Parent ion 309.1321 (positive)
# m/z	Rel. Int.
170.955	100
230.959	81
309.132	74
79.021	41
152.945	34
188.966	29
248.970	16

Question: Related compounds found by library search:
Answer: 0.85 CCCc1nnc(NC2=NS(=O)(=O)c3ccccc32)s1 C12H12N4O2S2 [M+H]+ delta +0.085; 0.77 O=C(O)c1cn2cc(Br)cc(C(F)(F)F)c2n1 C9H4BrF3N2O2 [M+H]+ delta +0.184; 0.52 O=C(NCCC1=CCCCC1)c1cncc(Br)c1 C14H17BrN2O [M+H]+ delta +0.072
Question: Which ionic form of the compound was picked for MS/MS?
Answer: [M+Na]+
Question: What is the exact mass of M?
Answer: 286.1430
Question: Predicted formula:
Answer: C15H18N4O2
Question: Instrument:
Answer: Orbitrap ID-X
Question: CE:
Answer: 20% (normalized)
